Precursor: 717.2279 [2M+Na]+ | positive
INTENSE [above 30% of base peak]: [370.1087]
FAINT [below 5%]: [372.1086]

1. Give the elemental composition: C18H21NO4S
2. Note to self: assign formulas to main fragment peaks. 370.1087 C18H21NNaO4S+
3. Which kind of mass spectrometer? Bruker timsTOF Pro 2
4. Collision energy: 40 eV
5. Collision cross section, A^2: 271.6
